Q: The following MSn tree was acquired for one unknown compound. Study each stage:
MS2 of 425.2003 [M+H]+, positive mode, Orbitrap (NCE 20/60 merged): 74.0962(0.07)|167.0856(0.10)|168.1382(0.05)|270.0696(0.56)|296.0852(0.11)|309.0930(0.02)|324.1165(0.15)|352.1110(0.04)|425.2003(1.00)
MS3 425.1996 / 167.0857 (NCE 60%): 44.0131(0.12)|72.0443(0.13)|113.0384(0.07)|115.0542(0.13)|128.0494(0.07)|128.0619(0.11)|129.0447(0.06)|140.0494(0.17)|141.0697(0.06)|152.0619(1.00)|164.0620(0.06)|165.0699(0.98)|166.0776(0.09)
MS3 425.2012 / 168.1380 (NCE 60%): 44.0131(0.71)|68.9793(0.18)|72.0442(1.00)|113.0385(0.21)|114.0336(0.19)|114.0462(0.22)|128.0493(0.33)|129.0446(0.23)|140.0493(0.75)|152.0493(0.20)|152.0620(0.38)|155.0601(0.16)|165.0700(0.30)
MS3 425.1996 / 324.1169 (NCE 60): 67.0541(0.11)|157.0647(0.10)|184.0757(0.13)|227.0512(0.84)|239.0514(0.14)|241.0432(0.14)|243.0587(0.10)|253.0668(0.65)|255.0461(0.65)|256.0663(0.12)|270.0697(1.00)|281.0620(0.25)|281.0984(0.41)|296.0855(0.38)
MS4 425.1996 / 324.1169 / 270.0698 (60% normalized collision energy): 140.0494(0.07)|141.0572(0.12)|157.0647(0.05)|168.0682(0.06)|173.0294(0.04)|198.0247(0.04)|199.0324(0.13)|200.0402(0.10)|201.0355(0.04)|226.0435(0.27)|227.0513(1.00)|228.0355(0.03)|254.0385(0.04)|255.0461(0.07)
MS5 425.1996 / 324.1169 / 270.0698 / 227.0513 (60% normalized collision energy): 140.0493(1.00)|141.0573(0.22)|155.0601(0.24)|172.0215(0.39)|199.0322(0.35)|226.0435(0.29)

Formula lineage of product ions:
C23H29N4O2S+, minus C13H11N3OS gives C10H18NO+
C23H29N4O2S+, minus C5H11NO gives C18H18N3OS+, minus C4H6 gives C14H12N3OS+, minus C2H3O gives C12H9N3S+
Which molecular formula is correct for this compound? C23H28N4O2S
Name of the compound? N,N-DIETHYL-1-[5-(3-METHOXYPHENYL)-[1,3]THIAZOLO[5,4-B]PYRIDIN-2-YL]PIPERIDINE-4-CARBOXAMIDE
Structure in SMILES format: CCN(CC)C(=O)C1CCN(c2nc3ccc(-c4cccc(OC)c4)nc3s2)CC1
